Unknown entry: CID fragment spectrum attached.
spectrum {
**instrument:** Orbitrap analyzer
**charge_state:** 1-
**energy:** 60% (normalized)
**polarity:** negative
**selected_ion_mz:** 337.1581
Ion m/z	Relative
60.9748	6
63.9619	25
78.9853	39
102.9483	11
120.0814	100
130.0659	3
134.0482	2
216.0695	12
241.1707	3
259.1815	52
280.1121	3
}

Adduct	[M-H]-
Formula	C17H26N2O3S
Smiles	C1CCCCC1N(CC(=O)Nc1cc(C)ccc1C)S(C)(=O)=O
